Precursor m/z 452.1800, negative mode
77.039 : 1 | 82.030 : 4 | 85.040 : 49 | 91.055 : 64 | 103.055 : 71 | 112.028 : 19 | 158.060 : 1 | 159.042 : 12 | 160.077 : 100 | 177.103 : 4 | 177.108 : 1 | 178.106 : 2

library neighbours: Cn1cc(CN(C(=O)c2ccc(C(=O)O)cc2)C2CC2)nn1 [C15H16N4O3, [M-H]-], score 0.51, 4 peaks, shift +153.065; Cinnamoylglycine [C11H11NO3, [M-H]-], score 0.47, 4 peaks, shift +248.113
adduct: [M+HCOO]-
candidate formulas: C21H24F3N3O2 (-0.6 ppm), C15H26F5N3O4 (-6.3 ppm), C11H30FN7O4S2 (+8.2 ppm), C11H28F2N7O5P (-9.7 ppm); 106 CHNOPSFCl formulas within 10 ppm
formula: C21H24F3N3O2
precursor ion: C22H25F3N3O4-
rdbe: 10
groups: amide, urea, benzene ring, trifluoromethyl
smiles: C(F)(F)(F)c1ccc(CC(C)NC(=O)NC(Cc2ccccc2)C(=O)NC)cc1
name: N-methyl-3-phenyl-2-[({1-[4-(trifluoromethyl)phenyl]propan-2-yl}carbamoyl)amino]propanamide
instrument: Bruker timsTOF Pro 2
collision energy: 60 eV
ccs: 203.0
